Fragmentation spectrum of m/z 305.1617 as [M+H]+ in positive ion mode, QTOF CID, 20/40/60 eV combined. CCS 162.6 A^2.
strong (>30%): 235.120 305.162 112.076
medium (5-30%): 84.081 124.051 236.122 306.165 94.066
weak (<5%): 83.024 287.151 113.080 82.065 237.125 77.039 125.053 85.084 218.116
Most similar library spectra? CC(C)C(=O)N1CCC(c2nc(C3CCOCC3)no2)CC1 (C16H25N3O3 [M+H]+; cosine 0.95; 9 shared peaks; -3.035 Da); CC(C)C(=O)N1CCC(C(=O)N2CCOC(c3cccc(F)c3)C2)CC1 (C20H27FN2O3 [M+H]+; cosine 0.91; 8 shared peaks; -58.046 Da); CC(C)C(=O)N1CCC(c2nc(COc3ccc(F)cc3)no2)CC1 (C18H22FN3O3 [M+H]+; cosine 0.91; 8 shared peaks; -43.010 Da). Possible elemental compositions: C15H20N4O3 (+2.9 ppm), C9H22F2N4O5 (-4.6 ppm), C12H21F5N2O (-9.8 ppm); 21 CHNOPSFCl formulas within 10 ppm. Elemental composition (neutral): C15H20N4O3. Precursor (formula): C15H21N4O3+. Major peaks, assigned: 287.151 C15H19N4O2+, 235.120 C11H15N4O2+, 124.051 C5H6N3O+, 112.076 C6H10NO+, 94.066 C6H8N+, 84.081 C5H10N+, 83.024 C3H3N2O+. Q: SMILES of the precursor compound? Cc1nc(-c2noc(C3CCN(C(=O)C(C)C)CC3)n2)co1. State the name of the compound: 2-methyl-1-{4-[3-(2-methyl-1,3-oxazol-4-yl)-1,2,4-oxadiazol-5-yl]piperidin-1-yl}propan-1-one.
